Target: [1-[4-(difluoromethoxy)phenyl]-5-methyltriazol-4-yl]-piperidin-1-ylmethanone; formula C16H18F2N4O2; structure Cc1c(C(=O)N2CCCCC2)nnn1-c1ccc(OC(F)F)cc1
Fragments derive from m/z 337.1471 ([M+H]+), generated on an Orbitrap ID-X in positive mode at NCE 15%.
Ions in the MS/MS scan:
mz,intensity
226.067,999
112.075,968
337.147,905
309.141,894
84.081,584
69.070,302
224.052,243
86.096,97
281.146,84
196.057,65
198.072,34
267.130,27
